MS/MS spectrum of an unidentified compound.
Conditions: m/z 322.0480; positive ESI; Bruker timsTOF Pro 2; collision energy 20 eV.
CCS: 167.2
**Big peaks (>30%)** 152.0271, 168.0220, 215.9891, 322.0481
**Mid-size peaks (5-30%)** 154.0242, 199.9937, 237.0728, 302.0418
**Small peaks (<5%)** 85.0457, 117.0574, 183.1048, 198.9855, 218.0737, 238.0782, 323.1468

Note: [M+H]+ assumed; M = 322.0480 - 1.0073 = 321.0407 Da.
85 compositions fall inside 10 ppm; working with C13H14ClF2NO2S (+1.7 ppm; RDBE 6).
Assigned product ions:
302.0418 C13H14ClFNO2S+, loss of hydrogen fluoride (FH)
215.9891 C8H7ClNO2S+, loss of C5H8F2
199.9937 C8H7ClNOS+, loss of C5H8F2O
For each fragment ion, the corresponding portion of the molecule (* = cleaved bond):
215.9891 *S(=O)(=O)N1CCc2cc(Cl)ccc21
The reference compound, O=S(=O)(CC1CC(F)(F)C1)N1CCc2cc(Cl)ccc21, has the formula C13H14ClF2NO2S.
